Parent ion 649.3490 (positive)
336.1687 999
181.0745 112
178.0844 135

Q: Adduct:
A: [2M+Na]+
Q: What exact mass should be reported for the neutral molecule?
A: 313.1790
Q: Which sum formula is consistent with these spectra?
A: C18H23N3O2
Q: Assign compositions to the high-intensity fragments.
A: 336.1687 C18H23N3NaO2+; 181.0745 C10H10N2Na+; 178.0844 C8H13NNaO2+
Q: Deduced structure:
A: Cc1ccc2cccc(NC(=O)CCNC(=O)C(C)(C)C)c2n1
Q: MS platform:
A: Bruker timsTOF Pro 2
Q: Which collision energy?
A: 60 eV
Q: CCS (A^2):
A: 257.5
